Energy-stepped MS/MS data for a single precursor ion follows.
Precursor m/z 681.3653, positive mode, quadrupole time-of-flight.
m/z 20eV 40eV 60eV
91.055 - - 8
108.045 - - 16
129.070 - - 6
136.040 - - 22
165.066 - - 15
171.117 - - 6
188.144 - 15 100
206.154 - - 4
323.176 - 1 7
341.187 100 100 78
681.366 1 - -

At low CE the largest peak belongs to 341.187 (C20H25N2O3+); by high CE, 188.144 (C13H18N+) is largest.
Which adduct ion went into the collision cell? [2M+H]+
Top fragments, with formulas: 341.187 C20H25N2O3+, 188.144 C13H18N+, 165.066 C8H9N2O2+, 136.040 C7H6NO2+, 108.045 C6H6NO+
What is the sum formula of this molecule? C20H24N2O3
2D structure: Cc1cc(O)nc(C(=O)N2CCC(CO)(Cc3ccccc3)CC2)c1
Common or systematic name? 6-[4-benzyl-4-(hydroxymethyl)piperidine-1-carbonyl]-4-methylpyridin-2-ol
